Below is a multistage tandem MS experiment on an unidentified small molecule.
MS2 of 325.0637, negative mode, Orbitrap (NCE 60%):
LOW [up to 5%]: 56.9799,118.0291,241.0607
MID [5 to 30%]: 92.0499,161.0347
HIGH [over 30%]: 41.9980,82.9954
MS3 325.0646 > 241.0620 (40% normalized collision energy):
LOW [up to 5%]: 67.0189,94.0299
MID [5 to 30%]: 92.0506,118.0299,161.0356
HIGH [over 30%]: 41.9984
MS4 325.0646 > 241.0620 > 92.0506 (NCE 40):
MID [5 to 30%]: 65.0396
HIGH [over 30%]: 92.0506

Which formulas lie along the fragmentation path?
C17H13N2O3S- -(C4H4S)-> C13H9N2O3- -(C7H3NO3)-> C6H6N-
Adduct	[M-H]-
Formula	C17H14N2O3S
Smiles	O=C(NCc1ccco1)c1cccc(NC(=O)c2cccs2)c1
